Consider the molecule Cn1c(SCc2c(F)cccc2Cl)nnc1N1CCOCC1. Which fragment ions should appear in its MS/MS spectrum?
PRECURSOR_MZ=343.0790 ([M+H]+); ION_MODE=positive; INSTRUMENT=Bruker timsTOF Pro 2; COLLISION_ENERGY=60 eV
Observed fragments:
Ion m/z      intensity    ion
143.0064     100          C7H5ClF+
142.0442     17
107.0297     16           C7H4F+
108.0371     9            C7H5F+
116.9910     6
155.0395     4
169.0552     3
83.0296      2
CCS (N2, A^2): 172.5
